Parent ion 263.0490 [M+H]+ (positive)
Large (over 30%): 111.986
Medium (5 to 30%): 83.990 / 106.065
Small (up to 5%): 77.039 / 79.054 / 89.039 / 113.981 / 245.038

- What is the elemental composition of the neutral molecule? C12H10N2O3S
- Note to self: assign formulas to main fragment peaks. 111.986 C4H2NOS+, 106.065 C7H8N+, 83.990 C3H2NS+
- Rings/DBs: 9
- Proposed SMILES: C(=O)(O)Cc1ccc(NC(=O)c2cscn2)cc1
- Instrument: Bruker timsTOF Pro 2
- CE: 40 eV
- CCS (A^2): 153.6
